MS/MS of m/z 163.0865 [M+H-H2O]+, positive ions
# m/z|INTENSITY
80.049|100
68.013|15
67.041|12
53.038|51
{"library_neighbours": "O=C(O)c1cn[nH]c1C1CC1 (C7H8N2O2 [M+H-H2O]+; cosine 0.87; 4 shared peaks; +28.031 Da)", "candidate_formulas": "C9H12N2O2 (-0.5 ppm), C4H13ClN6 (+4.3 ppm)", "formula": "C9H12N2O2", "fragments": "80.049 C5H6N+", "rdbe": "5", "smiles": "CCn1cc(C(=O)O)c(C2CC2)n1", "instrument": "Orbitrap ID-X", "collision_energy": "NCE 60%"}
